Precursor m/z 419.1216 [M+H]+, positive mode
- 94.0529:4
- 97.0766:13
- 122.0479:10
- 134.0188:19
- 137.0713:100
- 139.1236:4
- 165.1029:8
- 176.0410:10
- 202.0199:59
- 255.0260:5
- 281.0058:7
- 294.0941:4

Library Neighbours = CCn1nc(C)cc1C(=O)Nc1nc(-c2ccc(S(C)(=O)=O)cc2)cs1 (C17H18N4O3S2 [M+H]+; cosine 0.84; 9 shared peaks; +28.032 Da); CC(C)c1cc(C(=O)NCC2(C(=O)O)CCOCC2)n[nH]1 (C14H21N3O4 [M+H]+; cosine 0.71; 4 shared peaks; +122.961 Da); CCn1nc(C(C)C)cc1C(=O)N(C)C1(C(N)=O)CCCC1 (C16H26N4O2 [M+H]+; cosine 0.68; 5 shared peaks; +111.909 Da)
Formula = C19H22N4O3S2
Fragments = 202.0199 C10H6N2OS+, 137.0713 C7H9N2O+, 97.0766 C5H9N2+
Smiles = CCn1nc(C(C)C)cc1C(=O)Nc1nc(-c2ccc(S(C)(=O)=O)cc2)cs1
Name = 1-ethyl-N-[4-(4-methanesulfonylphenyl)-1,3-thiazol-2-yl]-3-(propan-2-yl)-1H-pyrazole-5-carboxamide
Instrument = Bruker timsTOF Pro 2
Collision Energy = 60 eV
Ccs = 212.2
